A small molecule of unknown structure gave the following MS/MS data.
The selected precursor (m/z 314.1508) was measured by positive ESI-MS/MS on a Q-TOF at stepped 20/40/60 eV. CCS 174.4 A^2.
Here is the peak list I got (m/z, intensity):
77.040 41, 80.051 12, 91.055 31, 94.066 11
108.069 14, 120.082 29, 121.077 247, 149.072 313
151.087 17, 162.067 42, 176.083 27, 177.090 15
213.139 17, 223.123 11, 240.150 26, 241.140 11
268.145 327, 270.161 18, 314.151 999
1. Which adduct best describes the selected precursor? [M+H]+
2. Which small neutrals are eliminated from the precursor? CH2O2 (formic acid (or H2O + CO)) to 268.145
3. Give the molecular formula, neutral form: C17H19N3O3
4. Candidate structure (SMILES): CCc1nnc(C)cc1C(=O)NC(Cc1ccccc1)C(=O)O
